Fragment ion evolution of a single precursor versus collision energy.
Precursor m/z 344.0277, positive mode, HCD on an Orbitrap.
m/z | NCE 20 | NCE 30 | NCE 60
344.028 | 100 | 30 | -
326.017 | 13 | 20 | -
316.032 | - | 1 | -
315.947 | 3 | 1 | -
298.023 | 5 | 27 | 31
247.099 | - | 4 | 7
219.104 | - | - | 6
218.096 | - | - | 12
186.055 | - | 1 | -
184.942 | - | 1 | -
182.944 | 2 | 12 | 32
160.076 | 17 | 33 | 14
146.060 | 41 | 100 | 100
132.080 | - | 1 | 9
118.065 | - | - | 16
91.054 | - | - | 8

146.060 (C9H8NO+) becomes the base peak at high energy, while 344.028 (C17H15BrNO2+) holds that role at low energy.
{"adduct": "[M+H]+", "fragments": "326.017 C17H13BrNO+; 298.023 C16H13BrN+; 218.096 C16H12N+; 182.944 C7H4BrO+; 160.076 C10H10NO+; 146.060 C9H8NO+; 118.065 C8H8N+", "formula": "C17H14BrNO2", "smiles": "CN1C(=O)C(CC(=O)c2ccc(Br)cc2)c2ccccc21"}
